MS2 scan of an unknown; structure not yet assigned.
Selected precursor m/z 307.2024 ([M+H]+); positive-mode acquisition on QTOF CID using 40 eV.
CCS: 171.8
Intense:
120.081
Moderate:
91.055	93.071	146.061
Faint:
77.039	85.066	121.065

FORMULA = C17H26N2O3
SMILES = C1COCC1(C)NC(=O)NCc1ccccc1COC(C)C
